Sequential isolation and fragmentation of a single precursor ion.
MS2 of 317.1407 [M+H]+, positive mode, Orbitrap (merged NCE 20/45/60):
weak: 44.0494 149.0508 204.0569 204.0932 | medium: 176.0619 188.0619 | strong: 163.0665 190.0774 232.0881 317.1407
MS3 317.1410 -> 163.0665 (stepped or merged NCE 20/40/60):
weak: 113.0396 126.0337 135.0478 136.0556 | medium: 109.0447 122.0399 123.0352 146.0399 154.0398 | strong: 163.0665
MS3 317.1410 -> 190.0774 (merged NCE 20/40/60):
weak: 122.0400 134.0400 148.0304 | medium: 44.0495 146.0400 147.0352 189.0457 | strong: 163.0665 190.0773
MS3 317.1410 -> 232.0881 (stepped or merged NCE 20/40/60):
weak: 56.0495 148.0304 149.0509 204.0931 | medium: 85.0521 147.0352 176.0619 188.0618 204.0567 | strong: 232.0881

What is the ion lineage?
C16H18FN4O2+ -(C6H9NO2)-> C10H9FN3+
C16H18FN4O2+ -(C4H7NO)-> C12H11FN3O+
Question: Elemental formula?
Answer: C16H17FN4O2
Question: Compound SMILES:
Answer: O=C(NC1CC1)C1CN(c2ncnc3ccc(F)cc23)CCO1
Question: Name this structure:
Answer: N-cyclopropyl-4-(6-fluoroquinazolin-4-yl)morpholine-2-carboxamide
